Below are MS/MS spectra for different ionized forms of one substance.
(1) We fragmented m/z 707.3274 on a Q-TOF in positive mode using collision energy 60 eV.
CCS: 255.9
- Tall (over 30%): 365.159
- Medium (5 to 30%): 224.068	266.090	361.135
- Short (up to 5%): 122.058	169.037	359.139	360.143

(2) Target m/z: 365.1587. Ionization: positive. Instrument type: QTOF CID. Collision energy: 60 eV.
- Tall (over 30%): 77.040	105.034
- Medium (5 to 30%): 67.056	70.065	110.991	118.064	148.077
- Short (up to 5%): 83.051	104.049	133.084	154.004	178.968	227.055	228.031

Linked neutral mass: 342.1691 from 707.3274 as [2M+Na]+; 342.1695 from 365.1587 as [M+Na]+
1. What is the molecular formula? C18H22N4O3
2. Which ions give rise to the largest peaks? from the [M+Na]+ precursor, 148.077 C9H10NO+, 118.064 C8H8N+, 105.034 C7H5O+, 77.040 C6H5+, 70.065 C4H8N+
3. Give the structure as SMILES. CC(=O)NC(C)(C)c1noc(C2CCCN2C(=O)c2ccccc2)n1
4. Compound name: N-{2-[5-(1-benzoylpyrrolidin-2-yl)-1,2,4-oxadiazol-3-yl]propan-2-yl}acetamide
